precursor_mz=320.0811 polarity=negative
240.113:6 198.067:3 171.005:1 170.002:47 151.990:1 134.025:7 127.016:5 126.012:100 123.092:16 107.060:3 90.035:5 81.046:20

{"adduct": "[M-H]-", "formula": "C15H16ClN3O3", "name": "2-chloro-4-[5-methyl-1-(propan-2-yl)-1H-pyrazole-4-amido]benzoic acid", "smiles": "Cc1c(C(=O)Nc2ccc(C(=O)O)c(Cl)c2)cnn1C(C)C", "instrument": "Bruker timsTOF Pro 2", "collision_energy": "40 eV", "ccs": "179.1"}
